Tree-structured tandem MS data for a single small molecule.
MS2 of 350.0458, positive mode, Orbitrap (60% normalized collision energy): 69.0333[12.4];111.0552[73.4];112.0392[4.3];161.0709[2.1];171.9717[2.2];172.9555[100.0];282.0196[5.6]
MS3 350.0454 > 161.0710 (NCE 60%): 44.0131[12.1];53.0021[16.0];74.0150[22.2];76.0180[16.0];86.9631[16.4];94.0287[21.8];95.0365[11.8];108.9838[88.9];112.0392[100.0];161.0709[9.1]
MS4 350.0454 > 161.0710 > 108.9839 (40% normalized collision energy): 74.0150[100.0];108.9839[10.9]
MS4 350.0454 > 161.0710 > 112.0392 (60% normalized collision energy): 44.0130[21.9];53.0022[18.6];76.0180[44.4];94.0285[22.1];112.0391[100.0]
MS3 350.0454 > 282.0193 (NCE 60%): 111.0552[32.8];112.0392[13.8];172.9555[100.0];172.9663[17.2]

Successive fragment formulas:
C16H14Cl2N3O2+ -(C7H5Cl2NO)-> C9H9N2O+
C16H14Cl2N3O2+ -(C4H4O)-> C12H10Cl2N3O+
{"adduct": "[M+H]+", "formula": "C16H13Cl2N3O2", "class": "Benzenoids > Benzene and substituted derivatives > Benzoic acids and derivatives", "smiles": "O=C(Nc1ccnc(NC(=O)C2CC2)c1)c1c(Cl)cccc1Cl"}
